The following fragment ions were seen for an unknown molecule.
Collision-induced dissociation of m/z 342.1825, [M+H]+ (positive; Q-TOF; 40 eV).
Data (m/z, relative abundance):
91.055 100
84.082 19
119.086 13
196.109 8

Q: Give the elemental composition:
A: C19H23N3O3
Q: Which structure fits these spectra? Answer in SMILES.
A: CCC(C(=O)N1CCC(NC(=O)c2ccon2)CC1)c1ccccc1
